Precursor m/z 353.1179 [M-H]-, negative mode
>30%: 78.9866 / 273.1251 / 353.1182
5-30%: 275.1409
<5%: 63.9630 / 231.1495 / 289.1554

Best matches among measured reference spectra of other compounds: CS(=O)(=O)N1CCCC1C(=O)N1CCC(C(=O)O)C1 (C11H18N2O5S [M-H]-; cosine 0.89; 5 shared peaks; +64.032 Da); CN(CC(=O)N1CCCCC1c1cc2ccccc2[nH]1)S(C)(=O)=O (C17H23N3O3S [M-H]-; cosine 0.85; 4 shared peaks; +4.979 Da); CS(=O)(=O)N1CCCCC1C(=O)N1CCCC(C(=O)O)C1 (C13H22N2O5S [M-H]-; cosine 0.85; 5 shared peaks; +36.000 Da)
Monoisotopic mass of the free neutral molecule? 354.1249
Formula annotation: C16H22N2O5S
Rings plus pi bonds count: 7
Resolved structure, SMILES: CS(=O)(=O)N1CCCCC1C(=O)NCCc1cccc(C(=O)O)c1
MS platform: Bruker timsTOF Pro 2
Collision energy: 20 eV
CCS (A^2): 178.2
